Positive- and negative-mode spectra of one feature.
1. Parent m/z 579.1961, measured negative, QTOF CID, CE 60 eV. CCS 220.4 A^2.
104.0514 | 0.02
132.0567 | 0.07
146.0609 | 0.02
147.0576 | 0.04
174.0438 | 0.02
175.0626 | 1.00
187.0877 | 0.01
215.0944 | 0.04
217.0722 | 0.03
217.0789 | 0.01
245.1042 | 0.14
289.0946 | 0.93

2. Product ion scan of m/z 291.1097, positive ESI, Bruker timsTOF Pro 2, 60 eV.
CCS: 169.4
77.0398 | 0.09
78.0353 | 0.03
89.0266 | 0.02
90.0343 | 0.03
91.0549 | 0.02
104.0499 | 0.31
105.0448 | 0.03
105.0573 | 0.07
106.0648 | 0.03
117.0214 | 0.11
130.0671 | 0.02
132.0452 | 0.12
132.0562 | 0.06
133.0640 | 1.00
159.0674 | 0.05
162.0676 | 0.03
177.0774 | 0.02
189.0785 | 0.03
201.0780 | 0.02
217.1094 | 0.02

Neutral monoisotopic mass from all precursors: 290.1017 from 579.1961 as [2M-H]-, 290.1024 from 291.1097 as [M+H]+.
1. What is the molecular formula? C13H14N4O4
2. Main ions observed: from the [M+H]+ precursor, 189.0785 C9H9N4O+, 159.0674 C8H7N4+, 132.0562 C7H6N3+, 77.0398 C6H5+
3. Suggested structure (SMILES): O=C(O)C1OCCC1NC(=O)c1ccc2c(c1)nnn2C
